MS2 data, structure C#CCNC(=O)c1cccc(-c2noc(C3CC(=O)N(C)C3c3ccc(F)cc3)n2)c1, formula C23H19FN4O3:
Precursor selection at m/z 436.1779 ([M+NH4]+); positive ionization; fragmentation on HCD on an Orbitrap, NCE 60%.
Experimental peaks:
| m/z | rel. int. | ion |
|---|---|---|
| 133.045 | 999 | C9H6F+ |
| 135.060 | 818 | C9H8F+ |
| 161.040 | 291 | C10H6FO+ |
| 138.071 | 246 | C8H9FN+ |
| 145.040 | 239 | C8H5N2O+ |
| 218.061 | 210 |  |
| 58.029 | 143 | C2H4NO+ |
| 192.082 | 119 | C11H11FNO+ |
| 115.054 | 111 | C9H7+ |
| 171.055 | 104 | C10H7N2O+ |
| 382.120 | 76 | C23H16N3O3+ |
| 136.056 | 66 | C8H7FN+ |
